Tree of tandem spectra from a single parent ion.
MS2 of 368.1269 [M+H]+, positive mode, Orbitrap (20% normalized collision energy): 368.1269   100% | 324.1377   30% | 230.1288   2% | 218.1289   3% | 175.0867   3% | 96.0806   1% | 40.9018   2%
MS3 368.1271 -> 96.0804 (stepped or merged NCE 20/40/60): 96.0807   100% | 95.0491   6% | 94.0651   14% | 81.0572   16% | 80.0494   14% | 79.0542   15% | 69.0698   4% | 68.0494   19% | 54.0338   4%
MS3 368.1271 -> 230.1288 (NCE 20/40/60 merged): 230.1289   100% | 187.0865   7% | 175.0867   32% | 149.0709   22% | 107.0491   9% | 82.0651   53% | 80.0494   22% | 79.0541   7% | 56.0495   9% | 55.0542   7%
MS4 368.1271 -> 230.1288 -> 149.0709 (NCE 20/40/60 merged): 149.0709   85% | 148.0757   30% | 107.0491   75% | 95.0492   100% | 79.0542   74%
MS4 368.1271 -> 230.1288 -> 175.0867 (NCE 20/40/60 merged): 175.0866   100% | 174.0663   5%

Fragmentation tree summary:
C16H22N3O5S+ -(C10H12N2O5S)-> C6H10N+
C16H22N3O5S+ -(C3H6O4S)-> C13H16N3O+ -(C5H7N)-> C8H9N2O+
C16H22N3O5S+ -(C3H6O4S)-> C13H16N3O+ -(C3H5N)-> C10H11N2O+
FORMULA: C16H21N3O5S
SMILES: Cc1ccc2oc(N3CCN(CCS(=O)(=O)CC(=O)O)CC3)nc2c1
